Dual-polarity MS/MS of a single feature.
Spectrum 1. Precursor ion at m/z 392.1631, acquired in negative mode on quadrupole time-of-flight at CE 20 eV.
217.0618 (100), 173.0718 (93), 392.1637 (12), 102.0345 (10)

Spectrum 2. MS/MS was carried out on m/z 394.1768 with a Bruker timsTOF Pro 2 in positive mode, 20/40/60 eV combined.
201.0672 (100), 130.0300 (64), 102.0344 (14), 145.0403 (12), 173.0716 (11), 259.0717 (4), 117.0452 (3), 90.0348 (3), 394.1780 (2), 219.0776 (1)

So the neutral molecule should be 393.1704 from 392.1631 as [M-H]-; 393.1695 from 394.1768 as [M+H]+.
formula	C22H23N3O4
fragments	from the [M+H]+ precursor, 201.0672 C11H9N2O2+, 173.0716 C10H9N2O+, 145.0403 C8H5N2O+, 130.0300 C8H4NO+, 102.0344 C7H4N+
smiles	CCc1cccc(C)c1NC(=O)COC(=O)c1nn(CC)c(=O)c2ccccc12
